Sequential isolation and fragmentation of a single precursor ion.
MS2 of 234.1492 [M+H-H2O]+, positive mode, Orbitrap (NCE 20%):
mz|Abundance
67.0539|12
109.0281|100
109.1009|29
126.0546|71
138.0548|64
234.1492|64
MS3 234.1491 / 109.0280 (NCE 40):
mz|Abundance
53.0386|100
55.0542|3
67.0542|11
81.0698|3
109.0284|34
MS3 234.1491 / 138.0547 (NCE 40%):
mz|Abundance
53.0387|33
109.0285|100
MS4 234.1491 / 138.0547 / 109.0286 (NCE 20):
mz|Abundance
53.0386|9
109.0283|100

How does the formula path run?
C14H20NO2+, minus C8H15N gives C6H5O2+
C14H20NO2+, minus C7H12 gives C7H8NO2+, minus CH3N gives C6H5O2+
1. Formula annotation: C14H21NO3
2. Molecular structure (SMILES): Cc1ccc(C(=O)NCC2(O)CCCCCC2)o1
